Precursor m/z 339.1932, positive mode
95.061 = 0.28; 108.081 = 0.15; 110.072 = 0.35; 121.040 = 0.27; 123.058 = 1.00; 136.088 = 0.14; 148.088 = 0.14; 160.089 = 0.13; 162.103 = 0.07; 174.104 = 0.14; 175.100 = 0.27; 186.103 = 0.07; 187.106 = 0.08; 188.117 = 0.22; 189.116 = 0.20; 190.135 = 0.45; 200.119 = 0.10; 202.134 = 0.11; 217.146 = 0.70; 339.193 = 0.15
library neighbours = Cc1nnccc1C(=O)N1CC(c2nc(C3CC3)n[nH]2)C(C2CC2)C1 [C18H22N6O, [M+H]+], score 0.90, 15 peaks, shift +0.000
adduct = [M+H]+
formula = C18H22N6O
smiles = c1(C)cc(C(=O)N2CC(c3nc(C4CC4)n[nH]3)C(C3CC3)C2)cnn1
instrument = Bruker timsTOF Pro 2
collision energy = 40 eV
ccs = 189.1
